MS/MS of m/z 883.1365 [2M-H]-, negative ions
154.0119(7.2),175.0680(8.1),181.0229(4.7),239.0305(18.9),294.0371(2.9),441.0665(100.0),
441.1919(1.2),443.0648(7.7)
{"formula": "C18H14F4N4O3S", "fragments": "175.0680 C10H8FN2-", "smiles": "Cc1c(S(=O)(=O)NCC(=O)Nc2ccc(F)c(F)c2F)cnn1-c1ccc(F)cc1", "instrument": "Bruker timsTOF Pro 2", "collision_energy": "stepped 20/40/60 eV", "ccs": "268.2"}
